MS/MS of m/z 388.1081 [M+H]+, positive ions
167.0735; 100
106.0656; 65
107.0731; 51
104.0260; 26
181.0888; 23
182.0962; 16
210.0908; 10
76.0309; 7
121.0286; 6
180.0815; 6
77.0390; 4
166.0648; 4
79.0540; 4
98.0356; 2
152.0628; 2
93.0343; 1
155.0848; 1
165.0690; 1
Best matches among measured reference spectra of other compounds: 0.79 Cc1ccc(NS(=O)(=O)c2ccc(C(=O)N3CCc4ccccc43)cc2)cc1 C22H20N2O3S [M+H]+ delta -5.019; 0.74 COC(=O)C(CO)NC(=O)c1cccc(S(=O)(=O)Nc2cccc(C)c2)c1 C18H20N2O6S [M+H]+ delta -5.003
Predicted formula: C17H17N5O4S
Give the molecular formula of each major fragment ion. 107.0731 C7H9N+; 106.0656 C7H8N+; 79.0540 C6H7+; 77.0390 C6H5+; 76.0309 C6H4+
Predicted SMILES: Cc1ccc(NS(=O)(=O)c2ccc(C(=O)NCc3n[nH]c(=O)[nH]3)cc2)cc1
Instrument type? Bruker timsTOF Pro 2
Collision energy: 60 eV
CCS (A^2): 205.1
